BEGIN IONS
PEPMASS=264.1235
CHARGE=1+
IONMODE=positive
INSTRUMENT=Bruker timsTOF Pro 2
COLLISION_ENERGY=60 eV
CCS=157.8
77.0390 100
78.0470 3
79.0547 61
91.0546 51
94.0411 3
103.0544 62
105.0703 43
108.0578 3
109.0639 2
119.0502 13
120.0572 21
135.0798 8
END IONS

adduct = [M+H]+
formula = C14H17NO4
smiles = COc1ccc(CCNC(=O)C2CC2C(=O)O)cc1
name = 2-{[2-(4-methoxyphenyl)ethyl]carbamoyl}cyclopropane-1-carboxylic acid
